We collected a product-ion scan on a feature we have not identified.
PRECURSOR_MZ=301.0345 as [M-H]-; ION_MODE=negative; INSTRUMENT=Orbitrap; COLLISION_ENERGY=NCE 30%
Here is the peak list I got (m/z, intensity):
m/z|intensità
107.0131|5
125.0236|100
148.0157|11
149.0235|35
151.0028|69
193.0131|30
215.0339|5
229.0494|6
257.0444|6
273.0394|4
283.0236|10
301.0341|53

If [M-H]- is correct, the neutral compound is 301.0345 + 1.0073 = 302.0418 Da.
Candidates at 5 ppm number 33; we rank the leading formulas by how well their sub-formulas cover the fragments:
C13H12F2O4S -2.2 ppm, 100%
C15H10O7 -2.9 ppm, 100%
C10H11ClN4O5 -0.1 ppm, 91%
C9H11N4O6P +0.5 ppm, 91%
C8H13ClF2N4O2S +0.6 ppm, 91%
Coverage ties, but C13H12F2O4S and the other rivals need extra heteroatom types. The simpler C15H10O7 is right (-2.9 ppm; RDBE 11).
Given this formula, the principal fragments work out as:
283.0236 C15H7O6-, loss of water (H2O)
257.0444 C14H9O5-, loss of CO2
193.0131 C9H5O5-, loss of C6H4O2
151.0028 C7H3O4-, loss of C8H6O3; flavonoid A-ring RDA ion (1,3A-)
149.0235 C8H5O3-, loss of C7H4O4
148.0157 C8H4O3-, loss of C7H5O4
107.0131 C6H3O2-, loss of C9H6O5
For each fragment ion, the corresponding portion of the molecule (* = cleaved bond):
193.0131 *c1oc2cc(O)cc(O)c2c(=O)c1O
107.0131 *c1c(O)cccc1O
The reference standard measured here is Viscidulin I, C15H10O7, c1ccc(O)c(-c2oc3cc(O)cc(O)c3c(=O)c2O)c1O.
Which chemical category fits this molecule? Phenylpropanoids and polyketides / Flavonoids
